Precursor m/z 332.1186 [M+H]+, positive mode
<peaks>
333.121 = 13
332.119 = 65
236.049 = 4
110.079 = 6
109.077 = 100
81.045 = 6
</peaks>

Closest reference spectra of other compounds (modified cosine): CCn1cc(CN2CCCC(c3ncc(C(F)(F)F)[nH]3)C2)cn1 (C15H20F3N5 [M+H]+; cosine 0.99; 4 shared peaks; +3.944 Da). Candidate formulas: C12H24ClFNO4P (-0.7 ppm), C15H17N5O2S (+3.1 ppm), C9H22ClN5O4S (+9.7 ppm); 60 CHNOPSFCl formulas within 10 ppm. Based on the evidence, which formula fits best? C15H17N5O2S. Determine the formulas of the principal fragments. 236.049 C10H10N3O2S+, 109.077 C6H9N2+, 81.045 C4H5N2+. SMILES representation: CCn1nccc1CNc1ncnc2ccc(S(C)(=O)=O)cc12. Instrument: Bruker timsTOF Pro 2. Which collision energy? 20 eV. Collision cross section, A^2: 183.6.
